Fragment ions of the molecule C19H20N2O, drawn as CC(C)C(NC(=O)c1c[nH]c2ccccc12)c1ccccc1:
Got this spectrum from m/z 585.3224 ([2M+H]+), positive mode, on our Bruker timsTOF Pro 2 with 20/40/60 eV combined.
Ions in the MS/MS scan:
above 30% of base peak: 91.054 [C7H7+], 293.165 [C19H21N2O+]
5-30%: 133.101 [C10H13+], 144.045 [C9H6NO+], 161.071 [C9H9N2O+]
below 5%: 105.072, 118.064 [C8H8N+]
